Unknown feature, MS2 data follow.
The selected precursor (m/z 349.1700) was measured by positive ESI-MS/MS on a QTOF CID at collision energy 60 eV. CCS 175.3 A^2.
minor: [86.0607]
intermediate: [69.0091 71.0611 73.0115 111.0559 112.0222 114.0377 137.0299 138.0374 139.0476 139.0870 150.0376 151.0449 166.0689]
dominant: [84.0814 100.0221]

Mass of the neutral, [M+H]+ basis: 349.1700 - 1.0073 = 348.1627 Da
We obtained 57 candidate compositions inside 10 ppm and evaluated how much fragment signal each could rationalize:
C14H25FN4O3S -1.2 ppm, 100%
C17H24N4O2S +2.1 ppm, 98%
C15H29N2O3PS -2.7 ppm, 98%
C10H21FN10OS +6.5 ppm, 100%
Candidate C17H24N4O2S preferred (+2.1 ppm, RDBE 8); candidates such as C14H25FN4O3S achieve the same coverage only with more heteroatom kinds.
Interpretation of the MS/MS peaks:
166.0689 C9H12NS+, loss of C8H13N3O2
150.0376 C8H8NS+, loss of C9H17N3O2
138.0374 C7H8NS+, loss of C10H17N3O2
137.0299 C7H7NS+, loss of C10H18N3O2
112.0222 C5H6NS+, loss of C12H19N3O2
111.0559 C5H7N2O+, loss of C12H18N2OS
100.0221 C4H6NS+, loss of C13H19N3O2
84.0814 C5H10N+, loss of C12H15N3O2S; tetrahydropyridinium (piperidine type)
71.0611 C3H7N2+, loss of C14H18N2O2S
Solution: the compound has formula C17H24N4O2S and SMILES CCc1noc(CCCC(=O)N2CCCCC2c2nc(C)cs2)n1.
